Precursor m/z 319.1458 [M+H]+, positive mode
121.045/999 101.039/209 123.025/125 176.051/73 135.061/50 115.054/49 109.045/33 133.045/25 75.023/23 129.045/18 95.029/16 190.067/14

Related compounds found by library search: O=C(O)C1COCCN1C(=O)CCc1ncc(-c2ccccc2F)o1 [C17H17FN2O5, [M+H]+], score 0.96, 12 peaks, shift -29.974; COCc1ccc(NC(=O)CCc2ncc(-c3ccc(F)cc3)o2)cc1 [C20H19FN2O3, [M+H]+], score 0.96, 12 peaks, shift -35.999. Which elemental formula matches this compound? C17H19FN2O3. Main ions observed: 176.051 C10H7FNO+, 109.045 C7H6F+. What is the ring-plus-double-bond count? 9. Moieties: amide; benzene ring; aryl fluoride. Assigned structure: O=C(CCc1ncc(-c2ccccc2F)o1)NCC1CCOC1. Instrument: Bruker timsTOF Pro 2. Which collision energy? 60 eV. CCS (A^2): 177.1.
